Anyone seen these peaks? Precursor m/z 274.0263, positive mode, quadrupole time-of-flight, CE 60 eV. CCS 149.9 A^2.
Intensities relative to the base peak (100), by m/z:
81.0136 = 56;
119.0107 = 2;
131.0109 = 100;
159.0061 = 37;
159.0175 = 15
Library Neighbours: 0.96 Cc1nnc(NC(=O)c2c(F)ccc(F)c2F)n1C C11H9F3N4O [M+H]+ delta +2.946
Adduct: [M+H]+
Candidate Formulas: C10H6F3N3OS (+2.4 ppm), C8H9ClN5O2P (+2.9 ppm), C7H13ClNO6P (+7.8 ppm), C7H10F2NO6P (-8.6 ppm); 43 CHNOPSFCl formulas within 10 ppm
Formula: C10H6F3N3OS
Fragments: 159.0061 C7H2F3O+; 131.0109 C6H2F3+
Smiles: Cc1nsc(NC(=O)c2c(F)ccc(F)c2F)n1
